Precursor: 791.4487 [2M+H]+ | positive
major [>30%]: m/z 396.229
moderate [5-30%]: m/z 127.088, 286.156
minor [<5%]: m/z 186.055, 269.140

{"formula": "C23H29N3O3", "fragments": "396.229 C23H30N3O3+, 286.156 C16H20N3O2+, 127.088 C6H11N2O+", "smiles": "Cc1nc(-c2ccccc2)oc1C(=O)N1CCC(NC(=O)CC2CCCC2)CC1", "instrument": "Bruker timsTOF Pro 2", "collision_energy": "40 eV", "ccs": "289.1"}
